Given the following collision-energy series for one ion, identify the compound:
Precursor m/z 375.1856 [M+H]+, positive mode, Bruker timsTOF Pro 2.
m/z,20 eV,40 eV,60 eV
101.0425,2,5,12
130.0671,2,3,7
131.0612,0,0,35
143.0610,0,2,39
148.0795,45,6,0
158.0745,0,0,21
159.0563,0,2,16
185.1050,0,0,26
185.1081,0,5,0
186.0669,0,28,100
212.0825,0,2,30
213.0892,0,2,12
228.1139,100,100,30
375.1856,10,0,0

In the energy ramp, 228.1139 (C13H14N3O+) starts as the base peak and 186.0669 (C10H8N3O+) ends as it.
Write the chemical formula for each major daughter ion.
228.1139 C13H14N3O+, 212.0825 C12H10N3O+, 186.0669 C10H8N3O+, 148.0795 C6H14NOS+, 143.0610 C9H7N2+, 101.0425 C5H9S+
Composition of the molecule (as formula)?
C19H26N4O2S
Tentative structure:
CC1CN(C(=O)Nc2cnn(-c3ccccc3)c2C(C)C)CCS(=O)C1
What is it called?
6-methyl-1-oxo-N-[1-phenyl-5-(propan-2-yl)-1H-pyrazol-4-yl]-1lambda4,4-thiazepane-4-carboxamide
